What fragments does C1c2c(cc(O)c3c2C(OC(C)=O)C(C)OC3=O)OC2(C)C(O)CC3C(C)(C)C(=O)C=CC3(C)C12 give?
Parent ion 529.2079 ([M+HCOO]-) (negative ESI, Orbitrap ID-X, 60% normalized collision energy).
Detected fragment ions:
423.179 100 C25H27O6-
203.034 93 C11H7O4-
204.042 39 C11H8O4-
159.045 38 C10H7O2-
191.034 25 C10H7O4-
215.034 24 C12H7O4-
190.026 21 C10H6O4-
337.107 18 C20H17O5-
